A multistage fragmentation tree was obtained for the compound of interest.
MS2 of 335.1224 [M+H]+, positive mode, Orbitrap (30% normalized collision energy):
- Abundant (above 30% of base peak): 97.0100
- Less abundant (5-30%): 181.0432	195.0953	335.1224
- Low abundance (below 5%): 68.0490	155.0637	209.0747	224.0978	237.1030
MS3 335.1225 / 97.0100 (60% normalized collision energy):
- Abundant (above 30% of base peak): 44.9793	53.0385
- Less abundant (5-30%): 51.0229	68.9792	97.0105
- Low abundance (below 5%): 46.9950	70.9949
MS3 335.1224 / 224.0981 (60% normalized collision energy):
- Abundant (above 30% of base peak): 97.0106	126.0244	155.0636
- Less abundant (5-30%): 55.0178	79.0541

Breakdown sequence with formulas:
C17H20FN2O2S+, minus C12H15FN2O2 gives C5H5S+
C17H20FN2O2S+, minus C6H4FO gives C11H16N2OS+
FORMULA	C17H19FN2O2S
SMILES	O=C(COc1ccc(F)cc1)NC1CCN(Cc2ccsc2)C1
